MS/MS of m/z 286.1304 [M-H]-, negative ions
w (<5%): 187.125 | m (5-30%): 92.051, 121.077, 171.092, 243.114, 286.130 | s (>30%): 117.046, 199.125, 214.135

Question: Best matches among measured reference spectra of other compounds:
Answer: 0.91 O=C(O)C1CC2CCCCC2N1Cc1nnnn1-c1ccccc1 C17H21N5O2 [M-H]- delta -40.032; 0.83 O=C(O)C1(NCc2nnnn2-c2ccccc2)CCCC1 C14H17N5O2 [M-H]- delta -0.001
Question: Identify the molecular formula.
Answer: C14H17N5O2
Question: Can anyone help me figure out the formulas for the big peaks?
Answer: 92.051 C6H6N-
Question: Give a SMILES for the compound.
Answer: O=C(O)C1CCCCN1Cc1nnnn1-c1ccccc1
Question: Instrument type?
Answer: Bruker timsTOF Pro 2
Question: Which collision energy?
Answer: 20 eV
Question: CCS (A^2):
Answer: 163.9
